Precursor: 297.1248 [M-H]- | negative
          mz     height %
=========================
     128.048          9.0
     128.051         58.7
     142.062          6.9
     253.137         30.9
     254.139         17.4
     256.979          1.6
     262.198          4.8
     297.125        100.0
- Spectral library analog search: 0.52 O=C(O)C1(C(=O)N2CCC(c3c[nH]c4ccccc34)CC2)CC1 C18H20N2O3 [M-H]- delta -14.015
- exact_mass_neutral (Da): 298.1317
- Which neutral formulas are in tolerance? C17H18N2O3 (+1.1 ppm), C11H24Cl2N4O (-2.1 ppm), C17H18F4 (-8.0 ppm); 33 CHNOPSFCl formulas within 10 ppm
- Neutral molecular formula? C17H18N2O3
- Exercise: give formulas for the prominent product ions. 253.137 C16H17N2O-; 128.051 C9H6N-; 128.048 C6H8O3-
- Proposed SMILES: CC1CCC(C(=O)O)CN1C(=O)c1cccc2cccnc12
- Instrument: Bruker timsTOF Pro 2
- Which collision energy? 20/40/60 eV combined
- Collision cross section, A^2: 182.4
